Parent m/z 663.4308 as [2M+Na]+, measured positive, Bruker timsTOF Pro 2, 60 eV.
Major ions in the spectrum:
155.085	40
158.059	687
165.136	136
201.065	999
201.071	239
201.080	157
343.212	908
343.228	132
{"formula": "C17H28N4O2", "smiles": "Cc1cc(C)c(CNC(=O)N2CCN(C(C)(C)C)CC2)c(=O)[nH]1", "name": "4-tert-butyl-N-[(4,6-dimethyl-2-oxo-1,2-dihydropyridin-3-yl)methyl]piperazine-1-carboxamide"}
